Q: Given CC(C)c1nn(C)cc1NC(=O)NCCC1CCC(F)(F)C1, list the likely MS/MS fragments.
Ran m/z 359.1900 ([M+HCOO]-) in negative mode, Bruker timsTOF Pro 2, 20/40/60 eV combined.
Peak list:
313.1854|100;
138.1034|22;
293.1783|14;
123.0802|6
